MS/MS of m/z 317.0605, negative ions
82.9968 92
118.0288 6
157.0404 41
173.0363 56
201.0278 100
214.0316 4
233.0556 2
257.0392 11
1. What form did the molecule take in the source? [M-H]-
2. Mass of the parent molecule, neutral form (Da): 318.0674
3. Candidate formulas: C15H14N2O4S (+1.1 ppm), C18H11ClN4 (+1.7 ppm), C15H14F4OS (-7.5 ppm); 77 CHNOPSFCl formulas within 10 ppm
4. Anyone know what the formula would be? C15H14N2O4S
5. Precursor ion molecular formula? C15H13N2O4S-
6. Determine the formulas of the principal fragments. 257.0392 C13H9N2O2S-; 173.0363 C9H5N2O2-; 157.0404 C9H5N2O-; 118.0288 C7H4NO-; 82.9968 C4H3S-
7. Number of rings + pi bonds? 10
8. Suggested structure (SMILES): c1cc(C(=O)NCC(=O)OC)ccc1NC(=O)c1ccsc1
9. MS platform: Bruker timsTOF Pro 2
10. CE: 40 eV
11. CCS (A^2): 181.5
